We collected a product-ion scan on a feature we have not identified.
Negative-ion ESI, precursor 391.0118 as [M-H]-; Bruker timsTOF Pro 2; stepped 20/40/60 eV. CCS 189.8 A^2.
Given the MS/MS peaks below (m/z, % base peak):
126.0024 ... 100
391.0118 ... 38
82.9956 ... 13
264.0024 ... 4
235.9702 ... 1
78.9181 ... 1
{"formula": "C17H17BrN2O2S", "smiles": "NC(=O)c1csc(C(=O)NC(c2ccc(Br)cc2)C2CCC2)c1", "name": "N2-[(4-bromophenyl)(cyclobutyl)methyl]thiophene-2,4-dicarboxamide"}
